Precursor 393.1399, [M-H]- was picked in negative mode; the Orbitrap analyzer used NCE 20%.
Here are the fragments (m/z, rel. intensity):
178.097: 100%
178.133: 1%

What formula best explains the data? C18H23FN4O3S. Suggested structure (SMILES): Cc1cc(S(=O)(=O)NCCOc2cc(N3CCCCC3)ncn2)ccc1F.
